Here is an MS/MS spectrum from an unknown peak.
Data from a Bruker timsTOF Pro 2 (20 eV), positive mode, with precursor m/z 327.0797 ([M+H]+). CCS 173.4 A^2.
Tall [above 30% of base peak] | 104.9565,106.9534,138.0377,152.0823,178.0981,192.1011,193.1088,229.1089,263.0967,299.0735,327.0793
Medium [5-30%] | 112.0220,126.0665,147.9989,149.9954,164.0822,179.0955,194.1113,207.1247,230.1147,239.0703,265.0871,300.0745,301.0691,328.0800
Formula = C12H15ClN6OS
Smiles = N1(Cc2nnsc2Cl)CCN(c2nccc(OC)n2)CC1
